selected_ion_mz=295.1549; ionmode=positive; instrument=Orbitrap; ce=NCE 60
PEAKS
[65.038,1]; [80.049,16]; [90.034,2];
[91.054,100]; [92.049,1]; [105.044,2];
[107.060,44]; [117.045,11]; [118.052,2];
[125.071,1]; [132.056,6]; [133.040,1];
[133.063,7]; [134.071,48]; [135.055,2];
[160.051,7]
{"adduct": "[M+H]+", "neutral_mass": "294.1481", "precursor_ion": "C17H19N4O+", "fragments": "160.051 C8H6N3O+, 134.071 C7H8N3+, 133.063 C7H7N3+, 117.045 C7H5N2+, 91.054 C7H7+", "diagnostic_ions": "91.054 = benzyl/tropylium", "formula": "C17H18N4O", "rdbe": "11", "groups": "urea; benzene ring; pyrazole", "smiles": "CC(CNC(=O)Nc1ccc2[nH]ncc2c1)c1ccccc1"}
